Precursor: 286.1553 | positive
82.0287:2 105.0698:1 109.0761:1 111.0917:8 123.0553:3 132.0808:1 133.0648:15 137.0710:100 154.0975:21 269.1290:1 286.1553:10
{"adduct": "[M+H]+", "formula": "C16H19N3O2", "fragments": "154.0975 C7H12N3O+; 137.0710 C7H9N2O+; 133.0648 C9H9O+; 123.0553 C6H7N2O+; 111.0917 C6H11N2+", "smiles": "c12ccccc1C(NC(=O)c1cn(C)nc1CC)C(O)C2", "instrument": "Orbitrap ID-X", "collision_energy": "NCE 30%"}
